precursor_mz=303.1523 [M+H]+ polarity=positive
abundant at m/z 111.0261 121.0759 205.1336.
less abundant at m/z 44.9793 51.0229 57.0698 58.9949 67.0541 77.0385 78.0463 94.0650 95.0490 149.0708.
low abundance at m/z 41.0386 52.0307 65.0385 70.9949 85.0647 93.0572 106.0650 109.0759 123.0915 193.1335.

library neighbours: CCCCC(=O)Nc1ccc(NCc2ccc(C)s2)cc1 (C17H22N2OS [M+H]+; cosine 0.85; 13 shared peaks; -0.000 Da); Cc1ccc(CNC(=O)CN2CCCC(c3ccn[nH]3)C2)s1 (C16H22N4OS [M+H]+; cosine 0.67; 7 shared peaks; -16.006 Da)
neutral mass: 302.1453
formula: C17H22N2OS
precursor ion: C17H23N2OS+
diagnostic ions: 77.0385 = phenyl; 57.0698 = butyl cation
groups: amide; aniline nitrogen; benzene ring; thiophene
smiles: Cc1ccc(CNc2cccc(NC(=O)CC(C)C)c2)s1
instrument: Orbitrap ID-X, MSn scans merged into one pseudo-MS2
collision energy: NCE 15/20/40/60 merged
